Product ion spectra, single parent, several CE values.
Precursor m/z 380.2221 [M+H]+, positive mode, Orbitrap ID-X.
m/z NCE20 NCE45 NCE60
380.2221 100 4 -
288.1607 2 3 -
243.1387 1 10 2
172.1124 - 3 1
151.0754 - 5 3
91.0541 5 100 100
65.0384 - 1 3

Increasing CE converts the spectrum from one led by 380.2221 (C24H30NO3+) to one led by 91.0541 (C7H7+).
- Interpreted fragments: 91.0541 C7H7+
- Candidate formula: C24H29NO3
- Compound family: Organoheterocyclic compounds > Piperidines > Benzylpiperidines
- What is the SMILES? COc1cc2c(cc1OC)C(=O)C(CC1CCN(Cc3ccccc3)CC1)C2
- Common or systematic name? donepezil
